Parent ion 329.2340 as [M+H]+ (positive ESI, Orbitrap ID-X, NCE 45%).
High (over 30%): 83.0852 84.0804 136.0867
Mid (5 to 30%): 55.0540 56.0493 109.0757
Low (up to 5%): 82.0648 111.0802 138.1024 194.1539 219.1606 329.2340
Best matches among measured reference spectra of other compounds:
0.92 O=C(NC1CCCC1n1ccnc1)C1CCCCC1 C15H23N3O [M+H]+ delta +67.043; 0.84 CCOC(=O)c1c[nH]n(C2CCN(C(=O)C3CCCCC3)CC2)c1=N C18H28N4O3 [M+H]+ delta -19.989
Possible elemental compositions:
C19H28N4O (+1.3 ppm), C19H36S2 (+2.7 ppm), C9H29FN10S (-4.3 ppm); 8 CHNOPSFCl formulas within 5 ppm
Which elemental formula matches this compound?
C19H28N4O
What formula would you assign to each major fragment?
219.1606 C12H19N4+, 194.1539 C12H20NO+, 136.0867 C7H10N3+, 111.0802 C7H11O+, 84.0804 C5H10N+, 83.0852 C6H11+, 56.0493 C3H6N+, 55.0540 C4H7+
Which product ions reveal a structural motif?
84.0804 = tetrahydropyridinium (piperidine type)
What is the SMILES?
O=C(C1CCCCC1)N1CCC(N(c2ccncn2)C2CC2)CC1
